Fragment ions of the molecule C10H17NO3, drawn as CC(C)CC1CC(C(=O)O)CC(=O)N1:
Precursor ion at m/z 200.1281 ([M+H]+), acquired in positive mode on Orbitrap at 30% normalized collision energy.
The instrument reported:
[55.054;0.28[C4H7+] 69.070;1.00[C5H9+] 83.085;0.21[C6H11+] 93.070;0.24[C7H9+] 95.085;0.97[C7H11+] 109.101;0.55[C8H13+] 119.085;0.43[C9H11+] 121.101;0.18[C9H13+] 137.096;0.87[C9H13O+] 138.091;0.25[C8H12NO+] 147.080;0.25[C10H11O+] 154.122;0.52[C9H16NO+] 164.107;0.21[C10H14NO+] 165.091;0.98[C10H13O2+] 182.117;0.83[C10H16NO2+] 200.128;0.39[C10H18NO3+]]
